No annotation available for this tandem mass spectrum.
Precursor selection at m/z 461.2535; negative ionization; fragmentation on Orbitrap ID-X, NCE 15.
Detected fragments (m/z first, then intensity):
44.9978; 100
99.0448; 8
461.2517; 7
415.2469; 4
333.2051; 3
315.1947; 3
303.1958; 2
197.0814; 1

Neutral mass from [M+HCOO]-: 461.2535 - 44.9982 = 416.2553 Da.
There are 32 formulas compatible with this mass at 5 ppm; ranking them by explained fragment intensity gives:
C15H34F2N6O5 -1.4 ppm, 100%
C12H37N10O2PS -1.5 ppm, 100%
C18H36N6O3S -4.0 ppm, 100%
C25H36O5 -2.3 ppm, 97%
Candidate C25H36O5 preferred (-2.3 ppm, RDBE 8); candidates such as C15H34F2N6O5 achieve the same coverage only with more heteroatom kinds.
MS2 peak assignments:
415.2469 C25H35O5-, loss of formic acid from the adduct (CH2O2)
333.2051 C20H29O4-, loss of C6H8O3
99.0448 C5H7O2-, loss of C21H30O5
44.9978 CHO2-, loss of C25H36O5
Which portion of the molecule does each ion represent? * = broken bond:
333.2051 *OC1C=CC(C)(CCC=C(C)C)CC=C(CO)C(=O)C=CC1(C)O
99.0448 *OC(=O)C=C(C)C
NPClassifier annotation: Terpenoids / Sesquiterpenoids / Bisabolane sesquiterpenoids
The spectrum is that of vibsanin B, C25H36O5, SMILES CC(C)=CCCC1(C)C=CC(OC(=O)C=C(C)C)C(C)(O)C=CC(=O)C(CO)=CC1.
Chiral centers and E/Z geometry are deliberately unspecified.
